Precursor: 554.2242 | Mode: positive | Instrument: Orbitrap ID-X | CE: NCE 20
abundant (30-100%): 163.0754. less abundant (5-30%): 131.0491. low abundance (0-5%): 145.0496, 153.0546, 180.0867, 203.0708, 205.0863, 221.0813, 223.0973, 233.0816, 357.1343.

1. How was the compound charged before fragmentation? [M+NH4]+
2. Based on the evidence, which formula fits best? C26H32O12
3. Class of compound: Lignan glycosides
4. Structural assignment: C1(CO)OC(Oc2ccc(C3OCC4(O)C(c5ccc(O)c(OC)c5)OCC34)cc2OC)C(O)C(O)C1O
5. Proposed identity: 8-Hydroxypinoresinol 4'-glucoside
